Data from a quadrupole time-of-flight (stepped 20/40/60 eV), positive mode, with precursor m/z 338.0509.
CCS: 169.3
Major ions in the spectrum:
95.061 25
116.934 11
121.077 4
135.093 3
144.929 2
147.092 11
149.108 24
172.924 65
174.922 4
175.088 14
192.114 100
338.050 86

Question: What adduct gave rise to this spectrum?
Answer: [M+H]+
Question: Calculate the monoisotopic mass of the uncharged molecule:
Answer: 337.0426
Question: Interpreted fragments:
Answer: 192.114 C10H14N3O+; 175.088 C10H11N2O+; 172.924 C5H2BrO2+; 149.108 C9H13N2+; 147.092 C9H11N2+; 121.077 C7H9N2+; 116.934 C3H2Br+; 95.061 C5H7N2+
Question: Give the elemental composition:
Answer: C14H16BrN3O2
Question: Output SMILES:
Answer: Cc1cc(C2CCCN(C(=O)c3ccc(Br)o3)C2)n[nH]1
Question: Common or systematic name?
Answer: 1-(5-bromofuran-2-carbonyl)-3-(5-methyl-1H-pyrazol-3-yl)piperidine
